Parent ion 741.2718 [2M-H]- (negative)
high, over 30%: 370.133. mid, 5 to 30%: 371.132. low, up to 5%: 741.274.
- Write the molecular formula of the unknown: C17H25NO6S
- Top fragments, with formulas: 370.133 C17H24NO6S-
- Instrument: Bruker timsTOF Pro 2
- Energy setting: 20 eV
- CCS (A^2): 260.5
